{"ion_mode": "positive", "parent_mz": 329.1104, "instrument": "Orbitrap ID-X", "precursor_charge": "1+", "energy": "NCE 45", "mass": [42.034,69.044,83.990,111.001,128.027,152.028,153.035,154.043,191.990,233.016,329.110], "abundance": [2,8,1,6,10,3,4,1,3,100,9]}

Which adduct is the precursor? [M+H]+
Which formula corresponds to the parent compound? C13H20N4O2S2
For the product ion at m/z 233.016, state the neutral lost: C7H12
Can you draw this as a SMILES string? Cc1nn2c(S(=O)(=O)NC3CCCCCC3)c(C)nc2s1
